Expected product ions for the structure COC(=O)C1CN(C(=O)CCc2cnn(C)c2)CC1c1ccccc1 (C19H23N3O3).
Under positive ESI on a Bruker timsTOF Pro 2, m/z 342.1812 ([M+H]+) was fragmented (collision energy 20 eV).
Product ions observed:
strong (>30%): 342.182 206.118
medium (5-30%): 174.092 95.061
weak (<5%): 310.155 137.071
CCS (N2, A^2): 185.8
